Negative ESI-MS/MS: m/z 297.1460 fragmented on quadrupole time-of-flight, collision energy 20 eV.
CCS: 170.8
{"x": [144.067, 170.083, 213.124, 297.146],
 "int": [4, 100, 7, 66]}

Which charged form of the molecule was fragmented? [M-H]-. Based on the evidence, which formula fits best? C14H22N2O5. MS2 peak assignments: 213.124 C10H17N2O3-; 170.083 C8H12NO3-; 144.067 C6H10NO3-. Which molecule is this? 2-{4-[2-(2-oxoazepan-1-yl)acetyl]morpholin-2-yl}acetic acid. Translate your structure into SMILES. O=C(O)CC1CN(C(=O)CN2CCCCCC2=O)CCO1.
